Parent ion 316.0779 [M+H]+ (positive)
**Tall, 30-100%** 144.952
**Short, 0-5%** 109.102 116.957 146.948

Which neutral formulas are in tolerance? C14H18ClNO3S (+3.3 ppm), C10H16F3N3OS2 (+6.1 ppm), C10H14FN7S2 (-9.5 ppm), C7H14F5N3O3S (+9.6 ppm); 60 CHNOPSFCl formulas within 10 ppm
Write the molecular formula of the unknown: C14H18ClNO3S
Record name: 2-[1-(2-chlorothiophene-3-carbonyl)piperidin-3-yl]-2-methylpropanoic acid
Translate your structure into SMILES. CC(C)(C(=O)O)C1CCCN(C(=O)c2ccsc2Cl)C1
MS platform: Bruker timsTOF Pro 2
Energy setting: 40 eV
CCS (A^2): 165.3
